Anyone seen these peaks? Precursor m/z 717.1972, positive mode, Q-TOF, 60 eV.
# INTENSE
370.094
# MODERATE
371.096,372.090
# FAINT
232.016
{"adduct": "[2M+Na]+", "neutral_mass": "347.1037", "formula": "C17H18ClN3O3", "smiles": "CN(C(=O)c1ccc(CN)o1)C1CCN(c2ccccc2Cl)C1=O", "name": "5-(aminomethyl)-N-[1-(2-chlorophenyl)-2-oxopyrrolidin-3-yl]-N-methylfuran-2-carboxamide"}
